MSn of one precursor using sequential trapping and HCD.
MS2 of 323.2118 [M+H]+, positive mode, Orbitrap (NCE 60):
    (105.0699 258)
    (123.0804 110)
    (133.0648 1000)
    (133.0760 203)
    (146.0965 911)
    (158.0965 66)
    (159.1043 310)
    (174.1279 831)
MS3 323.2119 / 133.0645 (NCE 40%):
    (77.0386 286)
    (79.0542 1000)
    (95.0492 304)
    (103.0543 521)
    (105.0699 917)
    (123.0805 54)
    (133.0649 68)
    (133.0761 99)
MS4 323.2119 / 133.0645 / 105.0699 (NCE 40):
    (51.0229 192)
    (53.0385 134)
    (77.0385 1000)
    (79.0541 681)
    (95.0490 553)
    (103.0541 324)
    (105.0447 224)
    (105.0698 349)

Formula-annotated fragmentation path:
C21H27N2O+, minus C12H18N2 gives C9H9O+, minus CO gives C8H9+
{"formula": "C21H26N2O", "smiles": "Cc1ccc(C(=O)NCCc2ccc3c(c2)CCCN3C)cc1C"}
